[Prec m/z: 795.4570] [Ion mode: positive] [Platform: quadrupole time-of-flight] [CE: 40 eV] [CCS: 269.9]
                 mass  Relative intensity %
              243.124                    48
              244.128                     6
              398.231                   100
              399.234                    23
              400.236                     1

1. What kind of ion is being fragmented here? [2M+H]+
2. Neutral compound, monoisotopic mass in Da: 397.2226
3. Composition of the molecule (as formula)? C20H27N7O2
4. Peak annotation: 398.231 C20H28N7O2+, 243.124 C13H15N4O+
5. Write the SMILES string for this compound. Cc1cc(C)nc(-n2cc(C(=O)N3CCC4C(C3)NC(=O)N4C)c(C(C)C)n2)n1
